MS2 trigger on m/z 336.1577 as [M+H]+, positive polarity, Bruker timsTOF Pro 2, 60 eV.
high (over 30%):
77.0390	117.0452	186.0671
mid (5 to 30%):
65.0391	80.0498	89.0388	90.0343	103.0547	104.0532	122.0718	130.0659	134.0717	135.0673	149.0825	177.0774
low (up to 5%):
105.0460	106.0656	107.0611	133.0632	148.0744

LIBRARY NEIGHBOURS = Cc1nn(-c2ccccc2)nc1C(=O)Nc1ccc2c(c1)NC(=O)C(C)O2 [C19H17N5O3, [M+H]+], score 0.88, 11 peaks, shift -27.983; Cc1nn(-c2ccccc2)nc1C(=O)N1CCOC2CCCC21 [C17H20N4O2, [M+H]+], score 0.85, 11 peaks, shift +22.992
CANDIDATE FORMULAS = C15H26ClNO5 (+1.4 ppm), C17H17N7O (+2.9 ppm), C16H21N3O5 (+6.9 ppm); 45 CHNOPSFCl formulas within 10 ppm
FORMULA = C17H17N7O
FRAGMENTS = 186.0671 C10H8N3O+, 149.0825 C7H9N4+, 135.0673 C6H7N4+, 134.0717 C7H8N3+, 122.0718 C6H8N3+, 117.0452 C7H5N2+, 90.0343 C6H4N+, 77.0390 C6H5+
DIAGNOSTIC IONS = 77.0390 = phenyl
GROUPS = amide, benzene ring
SMILES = Cc1nn(-c2ccccc2)nc1C(=O)N1CCc2nnc(N)cc2C1
